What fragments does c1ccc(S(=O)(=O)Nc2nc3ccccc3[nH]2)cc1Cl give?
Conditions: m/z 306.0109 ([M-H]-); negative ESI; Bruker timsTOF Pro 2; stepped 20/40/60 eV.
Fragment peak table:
- abundant [>30%]: 111.0006 [C6H4Cl-],174.9625 [C6H4ClO2S-]
- less abundant [5-30%]: 242.0494,306.0116 [C13H9ClN3O2S-]
Collision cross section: 161.1
